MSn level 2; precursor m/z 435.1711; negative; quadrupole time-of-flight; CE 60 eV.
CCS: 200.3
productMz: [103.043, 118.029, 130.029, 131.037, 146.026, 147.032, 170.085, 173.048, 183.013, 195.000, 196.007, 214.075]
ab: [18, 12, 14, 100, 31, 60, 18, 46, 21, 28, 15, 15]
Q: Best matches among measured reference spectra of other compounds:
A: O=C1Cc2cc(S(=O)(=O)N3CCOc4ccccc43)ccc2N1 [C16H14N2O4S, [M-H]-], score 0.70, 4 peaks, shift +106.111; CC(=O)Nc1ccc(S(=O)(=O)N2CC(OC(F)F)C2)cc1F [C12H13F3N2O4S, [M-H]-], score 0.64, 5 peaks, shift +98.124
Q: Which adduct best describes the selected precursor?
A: [M-H]-
Q: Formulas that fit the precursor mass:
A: C20H28N4O5S (+0.8 ppm), C18H25FN8O2S (-4.9 ppm), C18H31ClFN4O3P (-5.2 ppm), C17H36Cl2FN2O3P (-9.4 ppm); 190 CHNOPSFCl formulas within 10 ppm
Q: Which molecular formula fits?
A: C20H28N4O5S
Q: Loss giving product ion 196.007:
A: C12H21N3O2
Q: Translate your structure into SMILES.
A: CCC(CO)N1CCN(S(=O)(=O)c2cccc(C(=O)Nc3c(C)noc3C)c2)CC1
Q: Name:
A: N-(3,5-dimethyl-1,2-oxazol-4-yl)-3-{[4-(1-hydroxybutan-2-yl)piperazin-1-yl]sulfonyl}benzamide
